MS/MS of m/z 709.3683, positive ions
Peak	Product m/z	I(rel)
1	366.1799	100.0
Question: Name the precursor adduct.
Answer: [2M+Na]+
Question: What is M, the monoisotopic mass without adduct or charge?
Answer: 343.1896
Question: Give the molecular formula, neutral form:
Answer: C19H25N3O3
Question: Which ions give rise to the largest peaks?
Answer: 366.1799 C19H25N3NaO3+
Question: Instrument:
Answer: Bruker timsTOF Pro 2
Question: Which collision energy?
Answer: 40 eV
Question: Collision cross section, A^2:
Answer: 261.1
